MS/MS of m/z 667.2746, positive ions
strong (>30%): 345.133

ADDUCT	[2M+Na]+
FORMULA	C18H18N4O2
FRAGMENTS	345.133 C18H18N4NaO2+
RDBE	12
INSTRUMENT	Bruker timsTOF Pro 2
COLLISION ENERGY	20/40/60 eV combined
CCS	242.3
